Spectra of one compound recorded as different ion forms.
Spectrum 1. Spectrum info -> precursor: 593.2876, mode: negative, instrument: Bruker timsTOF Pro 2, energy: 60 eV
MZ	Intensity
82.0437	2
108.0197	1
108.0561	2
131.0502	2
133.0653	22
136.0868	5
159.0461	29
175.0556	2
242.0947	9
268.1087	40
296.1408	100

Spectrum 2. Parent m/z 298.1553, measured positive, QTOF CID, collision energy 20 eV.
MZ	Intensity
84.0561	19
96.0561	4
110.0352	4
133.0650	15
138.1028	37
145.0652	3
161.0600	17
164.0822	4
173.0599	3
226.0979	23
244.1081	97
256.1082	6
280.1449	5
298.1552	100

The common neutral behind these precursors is 297.1474 from 593.2876 as [2M-H]-, 297.1480 from 298.1553 as [M+H]+.
{"formula": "C17H19N3O2", "fragments": "from the [M+H]+ precursor, 244.1081 C13H14N3O2+, 226.0979 C13H12N3O+, 161.0600 C10H9O2+, 138.1028 C7H12N3+, 84.0561 C3H6N3+", "smiles": "O=C(Nc1ccnn1C1CCC1)C1CC1c1cccc(O)c1"}
